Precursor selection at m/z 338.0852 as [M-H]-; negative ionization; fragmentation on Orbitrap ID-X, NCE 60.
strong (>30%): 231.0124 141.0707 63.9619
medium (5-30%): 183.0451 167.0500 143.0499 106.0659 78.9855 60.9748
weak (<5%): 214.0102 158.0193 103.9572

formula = C19H17NO3S
fragments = 231.0124 C12H7O3S-; 106.0659 C7H8N-; 78.9855 CH3O2S-; 63.9619 O2S-; 60.9748 CHOS-
rdbe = 12
groups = amide, sulfone, benzene ring
smiles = Cc1cccc(NC(=O)CS(=O)(=O)c2ccc3ccccc3c2)c1
name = N-(3-methylphenyl)-2-(2-naphthylsulfonyl)acetamide
